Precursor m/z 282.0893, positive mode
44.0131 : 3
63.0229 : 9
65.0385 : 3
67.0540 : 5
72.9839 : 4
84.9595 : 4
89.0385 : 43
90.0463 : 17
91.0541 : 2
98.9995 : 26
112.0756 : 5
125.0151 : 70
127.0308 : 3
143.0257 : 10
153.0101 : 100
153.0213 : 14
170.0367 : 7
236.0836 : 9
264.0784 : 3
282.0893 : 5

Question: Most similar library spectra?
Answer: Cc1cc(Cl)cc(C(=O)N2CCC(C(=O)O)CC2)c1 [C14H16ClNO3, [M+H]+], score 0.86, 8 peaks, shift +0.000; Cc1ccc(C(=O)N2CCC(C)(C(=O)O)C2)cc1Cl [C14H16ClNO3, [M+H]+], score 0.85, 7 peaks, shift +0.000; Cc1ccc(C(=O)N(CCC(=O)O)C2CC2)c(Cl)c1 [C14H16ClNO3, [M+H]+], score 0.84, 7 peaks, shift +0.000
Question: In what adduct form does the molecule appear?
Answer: [M+H]+
Question: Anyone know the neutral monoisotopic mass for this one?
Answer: 281.0819
Question: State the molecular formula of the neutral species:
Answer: C14H16ClNO3
Question: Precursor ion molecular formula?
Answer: C14H17ClNO3+
Question: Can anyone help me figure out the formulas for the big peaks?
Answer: 153.0101 C8H6ClO+; 125.0151 C7H6Cl+; 89.0385 C7H5+
Question: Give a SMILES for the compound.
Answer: Cc1ccc(C(=O)NC2CCC(C(=O)O)C2)cc1Cl
Question: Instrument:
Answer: Orbitrap ID-X, MSn scans merged into one pseudo-MS2
Question: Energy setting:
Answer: stepped or merged NCE 20/30/40/60
